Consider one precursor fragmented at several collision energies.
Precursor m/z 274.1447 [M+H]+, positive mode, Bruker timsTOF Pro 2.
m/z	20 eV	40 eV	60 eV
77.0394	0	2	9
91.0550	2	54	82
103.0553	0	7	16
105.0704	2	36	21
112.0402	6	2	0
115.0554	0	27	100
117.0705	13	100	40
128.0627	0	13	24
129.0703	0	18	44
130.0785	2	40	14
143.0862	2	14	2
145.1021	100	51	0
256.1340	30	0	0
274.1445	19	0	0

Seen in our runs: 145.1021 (C11H13+) tops the low-energy scan, 115.0554 (C9H7+) tops the high-energy scan.
- MolecularFormula: C16H19NO3
- Structure, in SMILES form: CC1(c2ccccc2)CC(NC(=O)C2CC2C(=O)O)C1
- Common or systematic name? 2-[(3-methyl-3-phenylcyclobutyl)carbamoyl]cyclopropane-1-carboxylic acid
